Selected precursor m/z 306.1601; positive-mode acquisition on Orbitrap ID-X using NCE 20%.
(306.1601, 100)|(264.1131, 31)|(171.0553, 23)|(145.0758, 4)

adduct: [M+H]+
neutral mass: 305.1528
formula: C19H19N3O
precursor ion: C19H20N3O+
smiles: CC(C)c1cccc(NC(=O)c2ccc(-n3cccn3)cc2)c1
